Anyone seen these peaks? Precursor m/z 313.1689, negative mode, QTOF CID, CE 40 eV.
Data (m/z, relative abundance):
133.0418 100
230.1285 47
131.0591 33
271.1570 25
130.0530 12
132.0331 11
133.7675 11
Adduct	[M-H]-
Formula	C17H22N4O2
Groups	amide; tertiary amine; aniline nitrogen; benzene ring; piperidine
Smiles	Cc1cc(C(=O)Nc2ccccc2NC2CCN(C)CC2)on1
